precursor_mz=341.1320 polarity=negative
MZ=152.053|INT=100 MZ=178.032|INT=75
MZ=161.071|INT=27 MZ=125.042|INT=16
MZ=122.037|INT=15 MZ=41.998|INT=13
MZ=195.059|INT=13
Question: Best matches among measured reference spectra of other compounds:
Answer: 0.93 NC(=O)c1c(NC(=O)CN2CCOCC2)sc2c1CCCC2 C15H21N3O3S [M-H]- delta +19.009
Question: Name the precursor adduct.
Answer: [M-H]-
Question: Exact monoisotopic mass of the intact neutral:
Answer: 342.1402
Question: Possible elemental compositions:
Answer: C16H20F2N2O4 (+0.5 ppm), C19H22N2O2S (-2.7 ppm), C17H16F2N6 (-3.4 ppm), C17H21F3N2S (+4.4 ppm), C27H18 (-4.6 ppm); 34 CHNOPSFCl formulas within 5 ppm
Question: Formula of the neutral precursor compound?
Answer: C19H22N2O2S
Question: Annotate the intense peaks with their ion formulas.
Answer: 195.059 C9H11N2OS-; 178.032 C9H8NOS-; 152.053 C8H10NS-; 41.998 CNO-
Question: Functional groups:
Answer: amide, benzene ring, thiophene
Question: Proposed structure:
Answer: CCC(C(=O)Nc1sc2c(c1C(N)=O)CCCC2)c1ccccc1
Question: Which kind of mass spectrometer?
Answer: Orbitrap ID-X
Question: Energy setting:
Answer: NCE 45%
